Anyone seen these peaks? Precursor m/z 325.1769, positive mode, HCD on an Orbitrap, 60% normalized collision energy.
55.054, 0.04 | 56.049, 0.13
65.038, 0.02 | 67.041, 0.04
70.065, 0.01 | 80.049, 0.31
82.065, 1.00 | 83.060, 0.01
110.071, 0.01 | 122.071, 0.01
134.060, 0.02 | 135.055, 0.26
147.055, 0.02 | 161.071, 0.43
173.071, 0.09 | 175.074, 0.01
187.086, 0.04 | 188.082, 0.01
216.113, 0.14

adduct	[M+H]+
formula	C17H20N6O
precursor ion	C17H21N6O+
smiles	c1ccc2oc(N3CCN(Cc4nnc5n4CCC5)CC3)nc2c1
